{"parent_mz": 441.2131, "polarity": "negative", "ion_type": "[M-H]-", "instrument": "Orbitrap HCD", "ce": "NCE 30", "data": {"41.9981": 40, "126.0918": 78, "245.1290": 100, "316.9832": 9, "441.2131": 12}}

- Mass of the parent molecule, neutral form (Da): 442.2216
- Which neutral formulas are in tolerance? C14H29F3N10OS (+1.2 ppm), C23H30N4O5 (-2.8 ppm), C22H38Cl2F2O2 (-3.0 ppm); 65 CHNOPSFCl formulas within 5 ppm
- Molecular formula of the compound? C23H30N4O5
- MS2 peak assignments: 245.1290 C14H17N2O2-, 126.0918 C7H12NO-, 41.9981 CNO-
- Canonical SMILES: CCC1(CC)NC(=O)N(CC(=O)N2CC(C(=O)N3CCCCC3)Oc3ccccc32)C1=O
